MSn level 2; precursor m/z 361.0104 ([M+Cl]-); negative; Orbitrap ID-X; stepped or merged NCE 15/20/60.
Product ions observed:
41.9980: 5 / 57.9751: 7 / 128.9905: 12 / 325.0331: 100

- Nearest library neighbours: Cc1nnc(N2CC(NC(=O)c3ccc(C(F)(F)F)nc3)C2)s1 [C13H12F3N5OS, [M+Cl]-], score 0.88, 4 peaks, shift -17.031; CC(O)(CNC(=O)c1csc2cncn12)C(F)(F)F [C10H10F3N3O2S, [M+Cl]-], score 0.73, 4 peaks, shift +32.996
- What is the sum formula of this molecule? C13H12ClFN4OS
- Which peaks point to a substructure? 41.9980 = cyanate
- Which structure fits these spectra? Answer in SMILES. Cc1nnc(N2CC(NC(=O)c3cc(F)cc(Cl)c3)C2)s1
